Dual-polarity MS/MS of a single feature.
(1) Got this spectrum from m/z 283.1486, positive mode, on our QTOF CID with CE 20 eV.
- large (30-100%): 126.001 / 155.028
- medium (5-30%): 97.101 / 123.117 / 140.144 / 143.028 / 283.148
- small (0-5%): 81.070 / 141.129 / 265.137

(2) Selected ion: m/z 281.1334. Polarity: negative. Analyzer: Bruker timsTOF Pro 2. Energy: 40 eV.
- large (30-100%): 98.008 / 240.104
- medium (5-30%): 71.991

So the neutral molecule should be 282.1413 from 283.1486 as [M+H]+, 282.1407 from 281.1334 as [M-H]-.
State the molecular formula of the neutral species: C14H22N2O2S. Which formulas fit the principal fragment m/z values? from the [M-H]- precursor, 98.008 C4H4NS-. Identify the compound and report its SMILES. Cc1nscc1C(=O)NCC1CCOC1C(C)(C)C.
